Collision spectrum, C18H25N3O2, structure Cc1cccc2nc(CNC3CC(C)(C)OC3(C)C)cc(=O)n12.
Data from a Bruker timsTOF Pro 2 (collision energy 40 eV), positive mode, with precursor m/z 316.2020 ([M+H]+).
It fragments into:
- abundant (30-100%): 173.0717 [C10H9N2O+]
- less abundant (5-30%): 145.0767 [C9H9N2+],109.1018 [C8H13+]
- low abundance (0-5%): 92.0497,109.0764,171.0796,147.0902,67.0542 [C5H7+]
Collision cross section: 179.0
